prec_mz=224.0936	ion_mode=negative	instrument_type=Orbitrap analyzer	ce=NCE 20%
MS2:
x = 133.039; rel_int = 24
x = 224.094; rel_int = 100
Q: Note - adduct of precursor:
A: [M-H]-
Q: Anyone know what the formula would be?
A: C12H11N5
Q: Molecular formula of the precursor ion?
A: C12H10N5-
Q: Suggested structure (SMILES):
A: [nH]1cnc2ncnc(NCc3ccccc3)c12
Q: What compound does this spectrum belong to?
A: 6-Benzylaminopurine
